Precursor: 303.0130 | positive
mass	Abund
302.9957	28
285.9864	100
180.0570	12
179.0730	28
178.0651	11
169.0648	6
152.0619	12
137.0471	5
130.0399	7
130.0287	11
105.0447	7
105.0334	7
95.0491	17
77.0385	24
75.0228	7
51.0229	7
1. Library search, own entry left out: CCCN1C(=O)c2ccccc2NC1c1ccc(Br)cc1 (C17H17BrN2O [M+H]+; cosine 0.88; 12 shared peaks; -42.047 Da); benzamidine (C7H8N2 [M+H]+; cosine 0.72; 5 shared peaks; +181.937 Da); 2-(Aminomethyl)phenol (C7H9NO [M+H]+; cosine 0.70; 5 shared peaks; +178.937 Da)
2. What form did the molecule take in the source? [M+H]+
3. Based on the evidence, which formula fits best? C14H11BrN2O
4. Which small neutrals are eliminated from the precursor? H3N (ammonia) to 285.9864
5. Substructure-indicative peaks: 105.0334 = benzoyl, 77.0385 = phenyl
6. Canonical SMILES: O=C1NC(c2cccc(Br)c2)Nc2ccccc21
7. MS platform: Orbitrap ID-X, MSn scans merged into one pseudo-MS2
8. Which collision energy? NCE 20/40/45/60 merged
